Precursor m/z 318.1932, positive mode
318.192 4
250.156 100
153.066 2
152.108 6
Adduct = [M+H]+
Formula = C16H23N5O2
Fragments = 250.156 C13H20N3O2+, 152.108 C9H14NO+
Smiles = Cc1noc(CCCC(=O)N2CCCCC2Cn2cccn2)n1
Name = 4-(3-methyl-1,2,4-oxadiazol-5-yl)-1-{2-[(1H-pyrazol-1-yl)methyl]piperidin-1-yl}butan-1-one
Instrument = Bruker timsTOF Pro 2
Collision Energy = 20 eV
Ccs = 168.0
